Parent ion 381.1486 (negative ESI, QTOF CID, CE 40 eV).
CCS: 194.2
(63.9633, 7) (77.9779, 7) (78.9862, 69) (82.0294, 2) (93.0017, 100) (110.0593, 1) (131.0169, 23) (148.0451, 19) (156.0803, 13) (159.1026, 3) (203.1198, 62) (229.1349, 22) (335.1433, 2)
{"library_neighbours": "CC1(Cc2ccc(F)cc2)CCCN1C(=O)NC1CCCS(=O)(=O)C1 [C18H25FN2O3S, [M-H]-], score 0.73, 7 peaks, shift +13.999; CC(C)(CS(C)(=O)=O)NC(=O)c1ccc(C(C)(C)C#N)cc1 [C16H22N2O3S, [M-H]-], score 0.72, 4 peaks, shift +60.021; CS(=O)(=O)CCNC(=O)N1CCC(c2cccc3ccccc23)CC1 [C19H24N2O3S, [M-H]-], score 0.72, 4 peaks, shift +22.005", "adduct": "[M+HCOO]-", "candidate_formulas": "C17H24N2O3S (-1.1 ppm), C17H21FN2O4 (+5.5 ppm), C14H22F6O2 (-6.0 ppm); 51 CHNOPSFCl formulas within 10 ppm", "formula": "C17H24N2O3S", "fragments": "229.1349 C14H17N2O-; 203.1198 C12H15N2O-; 156.0803 C11H10N-; 148.0451 C5H10NO2S-; 131.0169 C5H7O2S-; 93.0017 C2H5O2S-; 78.9862 CH3O2S-; 63.9633 O2S-", "groups": "sulfone; urea; benzene ring", "name": "1-(1,1-dioxo-1lambda6-thian-3-yl)-3-[(3-phenylcyclobutyl)methyl]urea", "smiles": "O=C(NCC1CC(c2ccccc2)C1)NC1CCCS(=O)(=O)C1"}
